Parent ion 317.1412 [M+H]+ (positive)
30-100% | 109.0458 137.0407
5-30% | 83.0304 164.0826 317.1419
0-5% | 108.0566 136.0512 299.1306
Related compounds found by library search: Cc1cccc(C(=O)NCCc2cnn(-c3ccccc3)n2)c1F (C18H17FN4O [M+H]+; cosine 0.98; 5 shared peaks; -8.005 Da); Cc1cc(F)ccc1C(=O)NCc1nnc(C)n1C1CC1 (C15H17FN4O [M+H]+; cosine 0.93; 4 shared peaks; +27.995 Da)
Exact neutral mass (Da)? 316.1336
Which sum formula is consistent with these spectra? C16H17FN4O2
Motif-indicating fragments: 109.0458 = fluorobenzyl
Structure, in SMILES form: Cc1cc(C(=O)NC2CCN(c3cnn(C)c3)C2=O)ccc1F
MS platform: Bruker timsTOF Pro 2
Which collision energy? 20/40/60 eV combined
Collision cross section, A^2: 177.5
